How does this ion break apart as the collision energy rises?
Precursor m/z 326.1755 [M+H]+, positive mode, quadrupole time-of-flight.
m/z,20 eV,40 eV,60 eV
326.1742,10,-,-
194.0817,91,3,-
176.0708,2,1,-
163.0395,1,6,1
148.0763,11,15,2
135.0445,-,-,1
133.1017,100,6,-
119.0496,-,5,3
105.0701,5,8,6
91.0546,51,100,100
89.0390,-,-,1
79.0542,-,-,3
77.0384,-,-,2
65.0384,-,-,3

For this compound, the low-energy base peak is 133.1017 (C10H13+) and the high-energy base peak is 91.0546 (C7H7+).
FRAGMENTS: 194.0817 C10H12NO3+; 148.0763 C9H10NO+; 133.1017 C10H13+; 91.0546 C7H7+
FORMULA: C20H23NO3
NAME: 2-{3-[methyl(2-methyl-1-phenylpropyl)carbamoyl]phenyl}acetic acid
SMILES: CC(C)C(c1ccccc1)N(C)C(=O)c1cccc(CC(=O)O)c1
